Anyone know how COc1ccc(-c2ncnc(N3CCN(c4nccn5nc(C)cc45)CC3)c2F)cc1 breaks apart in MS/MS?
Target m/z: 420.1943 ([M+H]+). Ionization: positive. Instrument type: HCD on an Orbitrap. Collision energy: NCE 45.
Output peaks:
Product m/z: 71.085,175.098,201.113,214.086,231.081,246.104,272.119
abundance: 3,40,100,5,2,38,2
